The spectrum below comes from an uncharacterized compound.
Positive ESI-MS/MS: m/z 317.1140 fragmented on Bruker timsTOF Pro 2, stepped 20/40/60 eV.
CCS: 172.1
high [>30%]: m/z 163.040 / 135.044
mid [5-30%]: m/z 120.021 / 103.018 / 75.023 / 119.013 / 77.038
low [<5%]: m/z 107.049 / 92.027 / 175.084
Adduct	[M+H]+
Formula	C16H16N2O5
Groups	ester; amide; imide; methoxy; benzene ring
Smiles	N(C(=O)c1cccc(C(=O)OC)c1)(C1CC1)C1CC(=O)NC1=O
Name	methyl 3-[cyclopropyl(2,5-dioxopyrrolidin-3-yl)carbamoyl]benzoate
